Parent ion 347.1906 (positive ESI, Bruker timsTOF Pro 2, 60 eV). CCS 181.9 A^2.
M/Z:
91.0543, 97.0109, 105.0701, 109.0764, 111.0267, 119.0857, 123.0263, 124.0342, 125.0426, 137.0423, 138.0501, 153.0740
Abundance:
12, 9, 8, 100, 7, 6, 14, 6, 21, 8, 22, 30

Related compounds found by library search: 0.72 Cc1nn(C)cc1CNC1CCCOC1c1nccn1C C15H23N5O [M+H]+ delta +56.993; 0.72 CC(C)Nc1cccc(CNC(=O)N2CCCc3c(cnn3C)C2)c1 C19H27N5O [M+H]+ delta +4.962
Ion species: [M+H]+
What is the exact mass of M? 346.1827
Formulas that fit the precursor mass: C18H32ClO2P (+1.4 ppm), C18H26N4OS (+1.7 ppm), C18H23FN4O2 (+8.1 ppm); 39 CHNOPSFCl formulas within 10 ppm
State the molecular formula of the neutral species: C18H26N4OS
Best-matching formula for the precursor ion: C18H27N4OS+
Putative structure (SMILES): CC(NC(=O)N1CCCc2c(cnn2C)C1)c1cc(C)c(CC)s1
Any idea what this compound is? N-[1-(5-ethyl-4-methylthiophen-2-yl)ethyl]-1-methyl-1H,4H,5H,6H,7H,8H-pyrazolo[4,3-c]azepine-5-carboxamide
